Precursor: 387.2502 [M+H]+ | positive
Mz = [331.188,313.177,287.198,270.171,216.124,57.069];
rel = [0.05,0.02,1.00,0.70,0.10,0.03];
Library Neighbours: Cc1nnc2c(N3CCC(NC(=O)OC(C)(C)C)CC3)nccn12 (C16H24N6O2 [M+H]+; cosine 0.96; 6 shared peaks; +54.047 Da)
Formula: C20H30N6O2
Precursor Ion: C20H31N6O2+
Fragments: 331.188 C16H23N6O2+; 287.198 C15H23N6+; 270.171 C15H20N5+; 216.124 C11H14N5+; 57.069 C4H9+
Rdbe: 9
Smiles: Cc1nn(-c2nccnc2N2CCC(NC(=O)OC(C)(C)C)CC2)c(C)c1C
Instrument: Orbitrap ID-X
Collision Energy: NCE 30%
